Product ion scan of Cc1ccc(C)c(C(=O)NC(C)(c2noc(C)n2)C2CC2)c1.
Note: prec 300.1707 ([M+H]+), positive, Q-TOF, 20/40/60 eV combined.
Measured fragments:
65.0391 (2), 77.0390 (12), 79.0546 (13), 80.0496 (4), 82.0656 (7), 91.0552 (6), 92.0501 (17), 103.0548 (8), 105.0708 (53), 107.0864 (15), 109.0768 (26), 132.0808 (3), 133.0658 (100), 150.0920 (30), 151.0876 (46), 300.1703 (14)
CCS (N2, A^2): 171.3
